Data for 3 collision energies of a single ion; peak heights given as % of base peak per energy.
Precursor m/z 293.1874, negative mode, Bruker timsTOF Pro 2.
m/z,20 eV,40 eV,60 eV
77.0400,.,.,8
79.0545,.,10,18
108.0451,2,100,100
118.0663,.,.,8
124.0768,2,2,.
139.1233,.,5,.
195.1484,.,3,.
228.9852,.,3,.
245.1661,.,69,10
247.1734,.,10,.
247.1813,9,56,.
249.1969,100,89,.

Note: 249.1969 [C15H25N2O-] is the top peak at low CE, replaced by 108.0451 [C6H6NO-] once the energy is high.
Question: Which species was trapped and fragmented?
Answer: [M-H]-
Question: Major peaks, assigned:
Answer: 249.1969 C15H25N2O-; 247.1813 C15H23N2O-; 245.1661 C15H21N2O-; 108.0451 C6H6NO-; 79.0545 C6H7-
Question: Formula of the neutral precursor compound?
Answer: C16H26N2O3
Question: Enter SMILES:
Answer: NCC1CCC(CNC(=O)C2(C(=O)O)CC=CCC2)CC1
